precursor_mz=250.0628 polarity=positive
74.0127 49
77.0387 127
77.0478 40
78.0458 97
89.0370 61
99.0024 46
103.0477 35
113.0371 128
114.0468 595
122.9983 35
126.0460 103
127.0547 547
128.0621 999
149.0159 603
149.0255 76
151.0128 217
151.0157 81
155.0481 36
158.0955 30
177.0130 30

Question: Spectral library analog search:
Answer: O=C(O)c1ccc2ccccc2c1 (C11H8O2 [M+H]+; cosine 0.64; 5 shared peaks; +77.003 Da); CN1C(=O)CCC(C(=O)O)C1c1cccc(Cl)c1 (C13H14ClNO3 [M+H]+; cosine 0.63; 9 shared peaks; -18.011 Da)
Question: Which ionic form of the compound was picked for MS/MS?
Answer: [M+H-CH3OH]+
Question: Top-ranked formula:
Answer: C14H16ClNO3
Question: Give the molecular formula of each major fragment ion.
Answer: 149.0159 C9H6Cl+; 128.0621 C10H8+; 127.0547 C10H7+; 126.0460 C10H6+; 114.0468 C9H6+; 113.0371 C9H5+; 78.0458 C6H6+; 77.0387 C6H5+
Question: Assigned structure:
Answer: COC(=O)C1CCC(=O)N(C)C1c1cccc(Cl)c1
Question: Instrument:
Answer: Bruker timsTOF Pro 2
Question: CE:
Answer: 60 eV
Question: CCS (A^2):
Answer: 151.8
